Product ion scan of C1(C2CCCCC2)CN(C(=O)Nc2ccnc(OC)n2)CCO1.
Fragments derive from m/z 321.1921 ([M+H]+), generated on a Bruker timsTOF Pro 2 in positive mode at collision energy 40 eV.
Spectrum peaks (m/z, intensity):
```
74.0610 / 4
83.0864 / 4
108.0562 / 20
109.0402 / 6
109.1016 / 12
127.0507 / 8
152.0461 / 100
170.1548 / 5
```
